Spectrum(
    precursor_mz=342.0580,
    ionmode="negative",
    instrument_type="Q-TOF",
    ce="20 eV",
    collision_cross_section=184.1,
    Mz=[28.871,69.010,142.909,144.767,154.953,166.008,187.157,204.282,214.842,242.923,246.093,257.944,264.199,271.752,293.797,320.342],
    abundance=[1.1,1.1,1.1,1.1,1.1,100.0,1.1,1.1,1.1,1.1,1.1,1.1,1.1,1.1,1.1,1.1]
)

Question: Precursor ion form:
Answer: [M-H]-
Question: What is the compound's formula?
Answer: C14H10FN7OS
Question: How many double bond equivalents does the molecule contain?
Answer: 13
Question: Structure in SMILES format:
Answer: O=C(NCc1nc2cc(F)ccc2[nH]1)c1sccc1-n1cnnn1
